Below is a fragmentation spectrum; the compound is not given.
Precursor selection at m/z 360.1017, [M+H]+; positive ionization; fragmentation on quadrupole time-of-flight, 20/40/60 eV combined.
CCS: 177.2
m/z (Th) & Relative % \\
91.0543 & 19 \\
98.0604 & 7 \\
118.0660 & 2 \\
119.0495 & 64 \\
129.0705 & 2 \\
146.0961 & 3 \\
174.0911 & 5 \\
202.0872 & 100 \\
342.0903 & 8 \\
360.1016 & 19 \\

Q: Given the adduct [M+H]+, what is the neutral mass? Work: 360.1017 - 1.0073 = 359.0944 Da.
formula_candidates=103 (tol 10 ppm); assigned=C17H17N3O4S; error=+1.2 ppm; rdbe=11
Diagnostic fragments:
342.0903 C17H16N3O3S+, loss of water (H2O)
202.0872 C12H12NO2+, loss of C5H6N2O2S
174.0911 C11H12NO+, loss of C6H6N2O3S
119.0495 C8H7O+, loss of C9H11N3O3S
98.0604 C5H8NO+, loss of C12H10N2O3S
91.0543 C7H7+, loss of C10H11N3O4S; benzyl/tropylium
Rough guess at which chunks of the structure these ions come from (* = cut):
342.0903 *C(=O)c1csc(CNC(=O)c2cccc(CN3CCCC3=O)c2)n1
202.0872 *C(=O)c1cccc(CN2CCCC2=O)c1
174.0911 *c1cccc(CN2CCCC2=O)c1
119.0495 *Cc1cccc(C(*)=O)c1
So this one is 2-[({3-[(2-oxopyrrolidin-1-yl)methyl]phenyl}formamido)methyl]-1,3-thiazole-4-carboxylic acid, C17H17N3O4S, with SMILES C(=O)(NCc1nc(C(=O)O)cs1)c1cccc(CN2CCCC2=O)c1.
